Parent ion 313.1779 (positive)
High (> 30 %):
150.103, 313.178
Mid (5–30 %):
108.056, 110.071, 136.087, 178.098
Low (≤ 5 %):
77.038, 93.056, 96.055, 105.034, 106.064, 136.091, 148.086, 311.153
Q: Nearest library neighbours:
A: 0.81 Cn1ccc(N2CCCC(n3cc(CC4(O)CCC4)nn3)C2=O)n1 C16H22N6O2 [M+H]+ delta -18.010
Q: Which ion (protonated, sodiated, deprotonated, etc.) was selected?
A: [M+H-H2O]+
Q: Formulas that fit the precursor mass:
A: C16H22N6O2 (+2.3 ppm), C10H24F2N6O4 (-4.6 ppm), C20H26O4 (-5.8 ppm), C13H23F5N4 (-9.4 ppm); 38 CHNOPSFCl formulas within 10 ppm
Q: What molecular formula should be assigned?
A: C16H22N6O2
Q: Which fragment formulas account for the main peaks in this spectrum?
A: 178.098 C9H12N3O+; 150.103 C8H12N3+; 108.056 C5H6N3+
Q: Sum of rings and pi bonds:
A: 9
Q: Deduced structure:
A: c1c(N2CCCC(n3cc(CC4(O)CCC4)nn3)C2=O)cnn1C
Q: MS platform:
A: Bruker timsTOF Pro 2
Q: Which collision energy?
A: stepped 20/40/60 eV
Q: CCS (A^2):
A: 179.7
